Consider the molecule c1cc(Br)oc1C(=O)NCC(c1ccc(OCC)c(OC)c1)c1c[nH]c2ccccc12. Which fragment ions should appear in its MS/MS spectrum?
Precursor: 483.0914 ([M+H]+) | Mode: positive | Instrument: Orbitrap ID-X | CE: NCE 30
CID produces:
<mz>172.923 179.070 213.950 215.107 220.098 286.109 287.116 366.035</mz>
<relInt>35 100 51 26 8 19 29 14</relInt>
<label>"C5H2BrO2+" "" "C7H5BrNO2+" "" "C12H14NO3+" "C16H16NO4+" "" "C16H17BrNO4+"</label>
